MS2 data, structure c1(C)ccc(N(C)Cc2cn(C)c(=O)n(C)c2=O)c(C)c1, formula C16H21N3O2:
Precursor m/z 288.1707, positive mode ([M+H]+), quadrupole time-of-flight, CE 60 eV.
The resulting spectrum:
M/Z|Relative
77.0386|2
91.0548|9
96.0452|100
105.0715|3
106.0780|2
119.0738|2
120.0815|24
134.0975|13
153.0667|6
CCS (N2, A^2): 167.2
